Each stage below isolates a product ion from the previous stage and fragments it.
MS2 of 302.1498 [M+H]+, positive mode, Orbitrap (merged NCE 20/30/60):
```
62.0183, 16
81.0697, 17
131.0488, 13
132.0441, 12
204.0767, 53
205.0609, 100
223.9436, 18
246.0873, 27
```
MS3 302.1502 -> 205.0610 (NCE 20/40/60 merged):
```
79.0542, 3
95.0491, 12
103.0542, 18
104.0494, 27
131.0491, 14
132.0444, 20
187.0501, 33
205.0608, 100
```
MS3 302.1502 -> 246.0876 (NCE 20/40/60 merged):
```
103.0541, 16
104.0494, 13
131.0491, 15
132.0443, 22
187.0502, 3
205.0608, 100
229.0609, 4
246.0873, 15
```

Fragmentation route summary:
C16H20N3O3+ -(C4H8)-> C12H12N3O3+
{"formula": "C16H19N3O3", "smiles": "n1[nH]c(C(=O)NC2COC(C)(C)C2)cc1-c1ccccc1O"}
